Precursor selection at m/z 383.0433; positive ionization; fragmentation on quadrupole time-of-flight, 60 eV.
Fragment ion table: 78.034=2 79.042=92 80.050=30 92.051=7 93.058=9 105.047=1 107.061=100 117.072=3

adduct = [M+H]+
formula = C16H19BrN2O2S
smiles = Cc1cc(S(=O)(=O)NCc2cccnc2)c(C(C)C)cc1Br
name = 4-bromo-5-methyl-2-(propan-2-yl)-N-[(pyridin-3-yl)methyl]benzene-1-sulfonamide
